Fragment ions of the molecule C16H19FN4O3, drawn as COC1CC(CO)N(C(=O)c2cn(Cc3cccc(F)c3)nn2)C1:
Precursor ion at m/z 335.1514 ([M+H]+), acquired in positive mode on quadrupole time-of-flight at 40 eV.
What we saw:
strong (>30%): 109.0451 [C7H6F+]
medium (5-30%): 80.0498 [C5H6N+] 82.0653 [C5H8N+] 176.0507 182.0819
weak (<5%): 114.0916 [C6H12NO+] 121.0453 148.0563
Ion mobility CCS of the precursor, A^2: 181.1
